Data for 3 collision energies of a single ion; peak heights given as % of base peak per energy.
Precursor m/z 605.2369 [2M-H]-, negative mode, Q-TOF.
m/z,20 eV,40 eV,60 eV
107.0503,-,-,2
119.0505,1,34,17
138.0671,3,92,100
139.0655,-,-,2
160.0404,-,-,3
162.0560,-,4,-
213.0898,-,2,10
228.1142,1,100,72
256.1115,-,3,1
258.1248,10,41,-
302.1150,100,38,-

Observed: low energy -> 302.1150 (C15H16N3O4-) base peak; high energy -> 138.0671 (C6H8N3O-) base peak.
1. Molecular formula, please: C15H17N3O4
2. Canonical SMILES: COc1ccc(CNC(=O)c2cc(C)nn2C)cc1C(=O)O
